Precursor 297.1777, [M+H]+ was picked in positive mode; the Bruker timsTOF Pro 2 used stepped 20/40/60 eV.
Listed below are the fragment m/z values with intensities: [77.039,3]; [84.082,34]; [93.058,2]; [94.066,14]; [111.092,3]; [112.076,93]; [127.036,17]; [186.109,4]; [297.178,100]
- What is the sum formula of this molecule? C16H22F2N2O
- Candidate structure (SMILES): CC(CCc1ccc(F)c(F)c1)NC(=O)C1CCNCC1
- What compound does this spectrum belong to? N-[4-(3,4-difluorophenyl)butan-2-yl]piperidine-4-carboxamide
